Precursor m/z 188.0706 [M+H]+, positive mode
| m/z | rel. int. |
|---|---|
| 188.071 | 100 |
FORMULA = C11H9NO2
INSTRUMENT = Orbitrap ID-X
COLLISION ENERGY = 20% (normalized)
